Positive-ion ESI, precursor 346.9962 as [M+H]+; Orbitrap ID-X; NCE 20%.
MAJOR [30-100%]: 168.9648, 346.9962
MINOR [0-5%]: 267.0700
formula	C14H11BrN4S
precursor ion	C14H12BrN4S+
fragments	267.0700 C14H11N4S+, 168.9648 C7H6Br+
neutral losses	BrH (hydrogen bromide) to 267.0700
smiles	c1(CSc2ccc(-n3cccn3)nn2)ccc(Br)cc1
